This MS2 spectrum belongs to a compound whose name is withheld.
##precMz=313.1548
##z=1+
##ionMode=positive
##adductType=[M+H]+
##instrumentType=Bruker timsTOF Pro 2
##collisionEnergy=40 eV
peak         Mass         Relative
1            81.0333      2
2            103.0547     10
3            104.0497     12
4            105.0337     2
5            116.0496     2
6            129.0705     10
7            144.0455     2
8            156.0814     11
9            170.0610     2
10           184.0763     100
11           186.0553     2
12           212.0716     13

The [M+H]+ assignment implies a neutral mass of 313.1548 - 1.0073 = 312.1475 Da.
Considering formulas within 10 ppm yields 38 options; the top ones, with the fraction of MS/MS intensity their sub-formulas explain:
C18H20N2O3 +0.4 ppm, 98%
C11H17FN8O2 +5.4 ppm, 97%
C14H16N8O +9.0 ppm, 89%
The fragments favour C18H20N2O3 (+0.4 ppm; RDBE 10).
Assign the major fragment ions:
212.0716 C13H10NO2+, loss of C5H11NO
184.0763 C12H10NO+, loss of C6H11NO2
156.0814 C11H10N+, loss of C7H11NO3
Proposed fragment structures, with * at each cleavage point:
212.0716 *C(=O)c1nc(-c2ccccc2)oc1C1CC1
184.0763 *c1nc(-c2ccccc2)oc1C1CC1
It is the C18H20N2O3 compound drawn as c1(C2CC2)oc(-c2ccccc2)nc1C(=O)N1CCC(O)CC1.
